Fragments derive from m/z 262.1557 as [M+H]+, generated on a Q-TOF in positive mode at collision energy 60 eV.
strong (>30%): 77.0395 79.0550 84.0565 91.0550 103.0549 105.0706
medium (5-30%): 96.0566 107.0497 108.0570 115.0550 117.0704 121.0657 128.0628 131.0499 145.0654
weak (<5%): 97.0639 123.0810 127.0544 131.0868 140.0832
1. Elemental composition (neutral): C14H19N3O2
2. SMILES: Cc1cc(C)cc(OCC(O)Cn2cc(C)nn2)c1
